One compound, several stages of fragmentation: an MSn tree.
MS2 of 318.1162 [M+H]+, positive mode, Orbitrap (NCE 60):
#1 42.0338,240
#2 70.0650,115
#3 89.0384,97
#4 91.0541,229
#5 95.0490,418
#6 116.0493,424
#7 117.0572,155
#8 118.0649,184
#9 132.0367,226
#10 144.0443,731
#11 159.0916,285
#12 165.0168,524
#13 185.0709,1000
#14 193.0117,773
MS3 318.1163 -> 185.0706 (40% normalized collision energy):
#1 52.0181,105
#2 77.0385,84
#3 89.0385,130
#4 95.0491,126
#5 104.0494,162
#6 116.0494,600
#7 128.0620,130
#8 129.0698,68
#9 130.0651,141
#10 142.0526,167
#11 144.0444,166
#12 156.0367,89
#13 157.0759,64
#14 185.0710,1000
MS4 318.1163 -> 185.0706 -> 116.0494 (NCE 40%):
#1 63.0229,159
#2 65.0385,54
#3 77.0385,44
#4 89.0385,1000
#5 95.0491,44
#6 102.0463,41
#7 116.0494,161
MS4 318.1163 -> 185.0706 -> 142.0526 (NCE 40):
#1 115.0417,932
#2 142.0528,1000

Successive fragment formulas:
C15H14F2N5O+ -(C4H5F2N3)-> C11H9N2O+ -(C2H3O)-> C9H6N2+
{"formula": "C15H13F2N5O", "smiles": "Cc1nn(-c2ccccc2)cc1C(=O)Nc1cnn(C(F)F)c1"}
